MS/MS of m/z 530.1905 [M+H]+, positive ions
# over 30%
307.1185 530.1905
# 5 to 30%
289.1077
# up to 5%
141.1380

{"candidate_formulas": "C19H33FN3O11P (-0.9 ppm), C19H28ClF4N7O4 (+0.9 ppm), C28H22F3N7O (-1.1 ppm), C17H33ClF4N5O5P (-2.2 ppm), C17H33ClFN9O3S2 (+2.2 ppm); 212 CHNOPSFCl formulas within 5 ppm", "formula": "C28H22F3N7O", "groups": "amide; aniline nitrogen; benzene ring; pyridine; imidazole; pyrimidine; trifluoromethyl", "smiles": "Cc1cn(-c2cc(NC(=O)c3ccc(C)c(Nc4nccc(-c5cccnc5)n4)c3)cc(C(F)(F)F)c2)cn1", "name": "Nilotinib", "instrument": "Orbitrap ID-X", "collision_energy": "NCE 20"}
